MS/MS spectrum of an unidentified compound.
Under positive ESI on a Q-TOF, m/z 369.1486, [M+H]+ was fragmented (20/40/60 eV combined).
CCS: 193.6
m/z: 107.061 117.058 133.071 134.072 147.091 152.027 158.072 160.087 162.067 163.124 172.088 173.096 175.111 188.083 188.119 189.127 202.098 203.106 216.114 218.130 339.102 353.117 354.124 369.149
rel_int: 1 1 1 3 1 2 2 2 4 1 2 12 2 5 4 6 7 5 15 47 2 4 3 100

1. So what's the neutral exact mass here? 368.1404
2. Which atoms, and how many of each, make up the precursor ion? C20H22ClN4O+
3. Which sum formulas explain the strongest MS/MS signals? 353.117 C19H18ClN4O+; 202.098 C11H12N3O+; 188.119 C11H14N3+
4. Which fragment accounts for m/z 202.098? C11H12N3O+
5. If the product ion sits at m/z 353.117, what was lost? CH4
6. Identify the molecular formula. C20H21ClN4O
7. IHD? 12
8. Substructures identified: amide; benzene ring; pyridine; pyrazole; aryl chloride
9. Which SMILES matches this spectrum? Cn1nc(C(C)(C)C)c2cc(C(=O)N3CCc4cc(Cl)ccc43)cnc21
10. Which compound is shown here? 1-{3-tert-butyl-1-methyl-1H-pyrazolo[3,4-b]pyridine-5-carbonyl}-5-chloro-2,3-dihydro-1H-indole
